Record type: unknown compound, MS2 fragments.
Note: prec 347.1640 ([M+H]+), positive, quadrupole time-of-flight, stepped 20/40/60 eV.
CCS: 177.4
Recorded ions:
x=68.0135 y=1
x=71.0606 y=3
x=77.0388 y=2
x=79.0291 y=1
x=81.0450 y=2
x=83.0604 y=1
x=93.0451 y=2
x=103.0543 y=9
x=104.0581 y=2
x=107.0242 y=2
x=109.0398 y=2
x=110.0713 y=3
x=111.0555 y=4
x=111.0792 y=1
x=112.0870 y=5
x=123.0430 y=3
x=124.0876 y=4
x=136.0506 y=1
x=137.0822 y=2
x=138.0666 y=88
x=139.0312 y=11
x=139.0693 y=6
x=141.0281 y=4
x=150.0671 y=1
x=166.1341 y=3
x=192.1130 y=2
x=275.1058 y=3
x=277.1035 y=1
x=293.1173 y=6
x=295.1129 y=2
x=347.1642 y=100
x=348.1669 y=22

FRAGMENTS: 293.1173 C14H18ClN4O+; 139.0312 C8H8Cl+; 138.0666 C6H8N3O+; 112.0870 C5H10N3+; 103.0543 C8H7+
DIAGNOSTIC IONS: 77.0388 = phenyl
FORMULA: C18H23ClN4O
SMILES: Cc1nn(C)c(N)c1C(=O)N(CCc1ccc(Cl)cc1)CC1CC1
